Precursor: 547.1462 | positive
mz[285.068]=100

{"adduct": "[2M+Na]+", "formula": "C13H14N2O2S", "instrument": "Bruker timsTOF Pro 2", "collision_energy": "20/40/60 eV combined", "ccs": "230.5"}
